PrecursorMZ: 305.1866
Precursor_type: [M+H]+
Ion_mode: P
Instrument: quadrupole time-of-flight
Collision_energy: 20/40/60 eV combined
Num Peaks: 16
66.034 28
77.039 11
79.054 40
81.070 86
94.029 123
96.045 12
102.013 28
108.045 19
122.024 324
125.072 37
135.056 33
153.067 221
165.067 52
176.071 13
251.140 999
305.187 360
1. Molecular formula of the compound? C17H24N2O3
2. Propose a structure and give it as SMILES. C1CCOC(CN(C)C(=O)c2ccnc(OC3CCC3)c2)C1
